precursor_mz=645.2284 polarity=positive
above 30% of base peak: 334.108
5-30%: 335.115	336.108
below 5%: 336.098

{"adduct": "[2M+Na]+", "formula": "C15H21NO4S", "name": "N-cyclohexyl-3,4-dihydro-2H-1,5-benzodioxepine-7-sulfonamide", "smiles": "C1CCOc2cc(S(=O)(=O)NC3CCCCC3)ccc2O1", "instrument": "Bruker timsTOF Pro 2", "collision_energy": "40 eV", "ccs": "266.4"}
